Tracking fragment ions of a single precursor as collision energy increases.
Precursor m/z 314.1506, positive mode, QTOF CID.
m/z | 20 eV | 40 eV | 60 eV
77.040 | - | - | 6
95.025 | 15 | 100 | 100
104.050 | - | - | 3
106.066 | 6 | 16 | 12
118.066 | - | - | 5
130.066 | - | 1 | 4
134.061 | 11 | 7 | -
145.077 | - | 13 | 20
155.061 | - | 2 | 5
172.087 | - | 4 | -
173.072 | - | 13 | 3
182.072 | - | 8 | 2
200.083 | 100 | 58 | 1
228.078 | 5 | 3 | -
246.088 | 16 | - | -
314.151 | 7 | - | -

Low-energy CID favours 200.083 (C11H10N3O+), whereas high-energy CID favours 95.025 (C4H3N2O+).
1. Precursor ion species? [M+H]+
2. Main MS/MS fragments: 246.088 C12H12N3O3+, 200.083 C11H10N3O+, 145.077 C9H9N2+, 134.061 C8H8NO+, 106.066 C7H8N+, 95.025 C4H3N2O+
3. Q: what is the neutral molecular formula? C17H19N3O3
4. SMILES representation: O=C(O)Cc1cccc(NC(=O)c2ccnn2CC2CCC2)c1
5. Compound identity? 2-{3-[1-(cyclobutylmethyl)-1H-pyrazole-5-amido]phenyl}acetic acid
